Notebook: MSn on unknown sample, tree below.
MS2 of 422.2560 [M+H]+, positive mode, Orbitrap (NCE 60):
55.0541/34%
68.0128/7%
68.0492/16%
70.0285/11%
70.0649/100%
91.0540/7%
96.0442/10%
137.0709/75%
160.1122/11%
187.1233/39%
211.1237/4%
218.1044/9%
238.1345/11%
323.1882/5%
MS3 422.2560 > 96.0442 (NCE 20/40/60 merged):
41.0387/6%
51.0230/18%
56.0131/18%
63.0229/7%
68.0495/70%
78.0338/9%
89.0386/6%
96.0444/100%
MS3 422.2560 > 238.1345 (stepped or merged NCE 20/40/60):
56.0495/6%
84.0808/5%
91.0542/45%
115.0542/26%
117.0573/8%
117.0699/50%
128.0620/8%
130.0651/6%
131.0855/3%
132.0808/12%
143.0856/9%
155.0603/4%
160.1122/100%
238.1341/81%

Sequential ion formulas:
C24H32N5O2+ -(C19H26N4O)-> C5H6NO+
C24H32N5O2+ -(C9H16N2O2)-> C15H16N3+
{"formula": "C24H31N5O2", "smiles": "n1c(N2CCC(O)C2)cc(C(=O)NCC2CC2)nc1N1CCCC(c2ccccc2)C1"}
